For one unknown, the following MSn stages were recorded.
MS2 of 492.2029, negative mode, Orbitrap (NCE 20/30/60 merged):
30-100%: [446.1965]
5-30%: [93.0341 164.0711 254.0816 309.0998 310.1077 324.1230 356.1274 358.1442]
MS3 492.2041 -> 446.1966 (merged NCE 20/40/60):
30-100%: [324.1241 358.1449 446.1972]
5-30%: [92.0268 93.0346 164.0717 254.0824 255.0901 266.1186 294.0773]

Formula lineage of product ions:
C28H30NO7- -(CH2O2)-> C27H28NO5-
Adduct: [M+HCOO]-
Formula: C27H29NO5
Smiles: CCOc1ccc(C2C(C(=O)OC)=C(C)NC3=C2C(=O)CC(c2ccc(OC)cc2)C3)cc1
